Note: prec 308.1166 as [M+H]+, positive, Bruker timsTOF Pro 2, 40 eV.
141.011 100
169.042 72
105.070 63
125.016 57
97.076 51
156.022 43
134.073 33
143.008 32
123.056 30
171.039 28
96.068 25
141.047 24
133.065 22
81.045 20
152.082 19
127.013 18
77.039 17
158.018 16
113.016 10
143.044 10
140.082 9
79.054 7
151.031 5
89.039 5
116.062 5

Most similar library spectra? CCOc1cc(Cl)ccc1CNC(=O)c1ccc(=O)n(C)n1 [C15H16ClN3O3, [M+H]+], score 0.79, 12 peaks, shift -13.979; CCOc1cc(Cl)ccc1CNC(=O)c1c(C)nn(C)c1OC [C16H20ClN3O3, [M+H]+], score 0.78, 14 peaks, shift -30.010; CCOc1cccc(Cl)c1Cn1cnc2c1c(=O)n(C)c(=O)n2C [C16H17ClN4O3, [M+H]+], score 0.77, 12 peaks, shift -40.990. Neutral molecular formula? C15H18ClN3O2. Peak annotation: 169.042 C9H10ClO+; 141.011 C7H6ClO+; 105.070 C8H9+. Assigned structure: CCOc1cc(Cl)ccc1CNC(=O)c1cc(C)nn1C. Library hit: N-[(4-chloro-2-ethoxyphenyl)methyl]-1,3-dimethyl-1H-pyrazole-5-carboxamide.
